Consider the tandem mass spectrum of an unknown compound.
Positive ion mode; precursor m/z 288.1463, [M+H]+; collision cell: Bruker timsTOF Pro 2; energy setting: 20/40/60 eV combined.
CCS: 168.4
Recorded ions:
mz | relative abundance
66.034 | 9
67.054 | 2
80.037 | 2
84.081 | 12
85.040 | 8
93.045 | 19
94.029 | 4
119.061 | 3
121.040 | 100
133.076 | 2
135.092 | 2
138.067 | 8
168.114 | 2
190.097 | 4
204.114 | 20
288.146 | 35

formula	C14H17N5O2
smiles	Cc1ncncc1C(=O)NC1CCCC1Oc1cn[nH]c1
